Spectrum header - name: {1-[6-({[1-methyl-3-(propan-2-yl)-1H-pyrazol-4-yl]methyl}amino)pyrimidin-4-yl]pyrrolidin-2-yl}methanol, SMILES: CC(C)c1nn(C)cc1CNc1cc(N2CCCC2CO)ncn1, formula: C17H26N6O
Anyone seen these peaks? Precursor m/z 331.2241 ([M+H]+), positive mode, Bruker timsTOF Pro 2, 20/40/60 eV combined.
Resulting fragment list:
0-5% | 125.1082	148.0748	149.0824	176.1060
5-30% | 95.0609	97.0766	109.0768	177.1137	195.1247
30-100% | 137.1082	207.1248	331.2248
